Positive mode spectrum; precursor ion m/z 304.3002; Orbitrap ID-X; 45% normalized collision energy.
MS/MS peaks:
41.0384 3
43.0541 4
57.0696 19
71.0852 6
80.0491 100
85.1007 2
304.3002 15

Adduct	[M]+
Formula	C21H38N+
Name	Cetylpyridinium
Smiles	CCCCCCCCCCCCCCCC[n+]1ccccc1
